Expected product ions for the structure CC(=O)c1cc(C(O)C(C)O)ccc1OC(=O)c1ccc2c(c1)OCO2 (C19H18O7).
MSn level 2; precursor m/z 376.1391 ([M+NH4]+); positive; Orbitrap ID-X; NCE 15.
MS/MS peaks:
medium (5-30%): m/z 341.1035 [C19H17O6+]
strong (30-100%): m/z 149.0233 [C8H5O3+]	193.0862 [C11H13O3+]
